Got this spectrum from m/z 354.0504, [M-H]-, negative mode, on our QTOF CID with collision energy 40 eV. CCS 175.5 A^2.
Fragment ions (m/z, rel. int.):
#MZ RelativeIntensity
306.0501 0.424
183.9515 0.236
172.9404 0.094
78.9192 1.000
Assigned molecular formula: C16H19BrFNO2. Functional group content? carboxylic acid; tertiary amine; benzene ring; pyrrolidine; aryl fluoride; aryl bromide. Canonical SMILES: Brc1ccc(CN2C(C(=O)O)CC3CCCCC32)c(F)c1.
